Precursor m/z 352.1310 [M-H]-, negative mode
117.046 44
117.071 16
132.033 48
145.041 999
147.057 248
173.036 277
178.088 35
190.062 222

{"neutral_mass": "353.1376", "formula": "C19H19N3O4", "fragments": "190.062 C9H8N3O2-, 173.036 C9H5N2O2-, 147.057 C8H7N2O-, 145.041 C8H5N2O-, 132.033 C7H4N2O-", "rdbe": "12", "smiles": "Cc1ccccc1C(CC(=O)O)NC(=O)Cn1c(=O)[nH]c2ccccc21", "instrument": "Bruker timsTOF Pro 2", "collision_energy": "40 eV", "ccs": "182.7"}
